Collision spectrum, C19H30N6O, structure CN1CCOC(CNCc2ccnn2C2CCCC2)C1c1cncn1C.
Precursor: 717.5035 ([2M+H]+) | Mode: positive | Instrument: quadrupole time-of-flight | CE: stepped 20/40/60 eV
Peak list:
[
125.071 ... 4 C6H9N2O+;
149.109 ... 2 C9H13N2+;
178.134 ... 4 C10H16N3+;
182.131 ... 14;
359.257 ... 100 C19H31N6O+
]
Collision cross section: 264.3
